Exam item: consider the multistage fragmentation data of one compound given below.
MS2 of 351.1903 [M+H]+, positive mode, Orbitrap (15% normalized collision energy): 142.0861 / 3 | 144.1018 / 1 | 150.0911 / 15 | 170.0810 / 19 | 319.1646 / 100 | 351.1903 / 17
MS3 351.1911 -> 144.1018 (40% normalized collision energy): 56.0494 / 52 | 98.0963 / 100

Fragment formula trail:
C18H27N2O5+ -(C11H13NO3)-> C7H14NO2+
{"formula": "C18H26N2O5", "smiles": "COc1cccc(C(CNC(=O)N2CCC(C)(C(=O)O)CC2)OC)c1"}
